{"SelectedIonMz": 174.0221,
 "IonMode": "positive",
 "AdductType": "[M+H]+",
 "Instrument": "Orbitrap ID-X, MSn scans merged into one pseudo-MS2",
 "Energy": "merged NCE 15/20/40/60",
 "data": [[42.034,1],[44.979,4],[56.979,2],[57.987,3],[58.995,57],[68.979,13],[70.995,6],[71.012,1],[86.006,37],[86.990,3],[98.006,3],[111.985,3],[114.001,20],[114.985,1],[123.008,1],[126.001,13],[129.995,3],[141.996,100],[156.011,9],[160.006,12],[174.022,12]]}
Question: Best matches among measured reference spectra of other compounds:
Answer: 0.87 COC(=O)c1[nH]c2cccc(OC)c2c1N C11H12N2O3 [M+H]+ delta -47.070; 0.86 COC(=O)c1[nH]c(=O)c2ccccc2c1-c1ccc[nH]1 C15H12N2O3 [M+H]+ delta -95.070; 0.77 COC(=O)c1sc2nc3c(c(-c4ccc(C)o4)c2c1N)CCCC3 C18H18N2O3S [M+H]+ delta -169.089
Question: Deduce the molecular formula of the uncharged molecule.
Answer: C6H7NO3S
Question: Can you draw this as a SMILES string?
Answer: C(=O)(O)c1scnc1COC
Question: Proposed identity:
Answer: 4-(methoxymethyl)-1,3-thiazole-5-carboxylic acid
